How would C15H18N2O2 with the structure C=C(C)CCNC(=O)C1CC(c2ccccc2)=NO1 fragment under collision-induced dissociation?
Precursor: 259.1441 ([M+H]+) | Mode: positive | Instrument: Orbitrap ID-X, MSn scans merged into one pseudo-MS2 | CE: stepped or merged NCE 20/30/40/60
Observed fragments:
[51.023 13] <C4H3+>
[55.018 15] <C3H3O+>
[69.070 14] <C5H9+>
[77.039 33] <C6H5+>
[91.054 17]
[95.049 35] <C6H7O+>
[118.065 46] <C8H8N+>
[128.049 38] <C9H6N+>
[130.065 13] <C9H8N+>
[146.060 28] <C9H8NO+>
[158.060 40] <C10H8NO+>
[173.071 100] <C10H9N2O+>
[203.081 40] <C11H11N2O2+>
[259.144 22] <C15H19N2O2+>
